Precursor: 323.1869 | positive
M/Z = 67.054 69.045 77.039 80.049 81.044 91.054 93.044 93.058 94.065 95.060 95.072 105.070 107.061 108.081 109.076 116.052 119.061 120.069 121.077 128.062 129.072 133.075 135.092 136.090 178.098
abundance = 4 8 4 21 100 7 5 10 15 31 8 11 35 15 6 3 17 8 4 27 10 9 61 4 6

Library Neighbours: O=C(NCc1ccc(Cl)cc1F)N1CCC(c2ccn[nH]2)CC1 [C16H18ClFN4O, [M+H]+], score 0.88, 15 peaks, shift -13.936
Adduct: [M+H]+
Formula: C19H22N4O
Fragments: 135.092 C8H11N2+; 107.061 C6H7N2+; 81.044 C4H5N2+
Groups: urea, benzene ring, piperidine, pyrazole
Smiles: O=C(NC1C2Cc3ccccc3C21)N1CCC(c2ccn[nH]2)CC1
Name: N-{1H,1aH,6H,6aH-cyclopropa[a]inden-1-yl}-4-(1H-pyrazol-5-yl)piperidine-1-carboxamide
Instrument: Bruker timsTOF Pro 2
Collision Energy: 60 eV
Ccs: 181.1
